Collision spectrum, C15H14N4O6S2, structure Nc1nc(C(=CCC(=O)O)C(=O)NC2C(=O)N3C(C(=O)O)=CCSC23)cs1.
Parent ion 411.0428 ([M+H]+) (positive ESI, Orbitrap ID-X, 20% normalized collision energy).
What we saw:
139.0320 7 C6H7N2S+
144.0110 7 C5H6NO2S+
152.0338 4 C7H6NO3+
165.0462 4
167.0270 53 C7H7N2OS+
173.0377 21 C6H9N2O2S+
180.0588 12 C8H10N3S+
185.0377 5 C7H9N2O2S+
193.0063 22 C8H5N2O2S+
196.0538 6 C8H10N3OS+
211.0170 100 C8H7N2O3S+
224.0488 37 C9H10N3O2S+
250.0281 21 C10H8N3O3S+
268.0386 83 C10H10N3O4S+
312.0115 10
411.0448 5
